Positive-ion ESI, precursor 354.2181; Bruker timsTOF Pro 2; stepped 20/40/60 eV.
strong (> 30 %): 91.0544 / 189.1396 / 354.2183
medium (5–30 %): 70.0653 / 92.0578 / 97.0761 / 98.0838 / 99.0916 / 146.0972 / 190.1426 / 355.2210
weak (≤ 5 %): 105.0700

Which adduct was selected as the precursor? [M+H]+
Empirical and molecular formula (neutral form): C21H27N3O2
Best-matching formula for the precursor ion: C21H28N3O2+
What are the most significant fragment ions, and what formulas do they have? 189.1396 C12H17N2+; 146.0972 C10H12N+; 98.0838 C5H10N2+; 91.0544 C7H7+; 70.0653 C4H8N+
Inferred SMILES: CCOc1ccccc1NC(=O)CN1CCN(Cc2ccccc2)CC1
Structure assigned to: 2-(4-benzylpiperazin-1-yl)-N-(2-ethoxyphenyl)acetamide
